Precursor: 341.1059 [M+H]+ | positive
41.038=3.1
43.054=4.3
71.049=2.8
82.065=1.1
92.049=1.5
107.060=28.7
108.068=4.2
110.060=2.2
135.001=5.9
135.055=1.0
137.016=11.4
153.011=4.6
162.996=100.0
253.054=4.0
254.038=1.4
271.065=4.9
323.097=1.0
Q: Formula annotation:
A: C17H16N4O2S
Q: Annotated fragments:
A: 271.065 C13H11N4OS+; 162.996 C7H3N2OS+; 137.016 C6H5N2S+; 135.001 C6H3N2S+; 107.060 C6H7N2+
Q: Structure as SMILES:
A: CCCC(=O)Nc1ccc(NC(=O)c2ccc3nsnc3c2)cc1
Q: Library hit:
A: N-[4-(butanoylamino)phenyl]-2,1,3-benzothiadiazole-5-carboxamide
Q: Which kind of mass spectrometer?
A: Orbitrap ID-X
Q: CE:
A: NCE 60%
